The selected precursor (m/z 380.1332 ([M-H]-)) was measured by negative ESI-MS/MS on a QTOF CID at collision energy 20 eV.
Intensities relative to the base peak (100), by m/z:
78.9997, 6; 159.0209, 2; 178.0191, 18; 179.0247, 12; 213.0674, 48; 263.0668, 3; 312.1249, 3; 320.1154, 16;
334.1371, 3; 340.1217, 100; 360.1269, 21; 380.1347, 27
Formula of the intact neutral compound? C17H18F3N5O2. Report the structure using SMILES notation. n1cccc(C(=O)NC2CCN(c3cccnn3)CC2)c1OCC(F)(F)F.
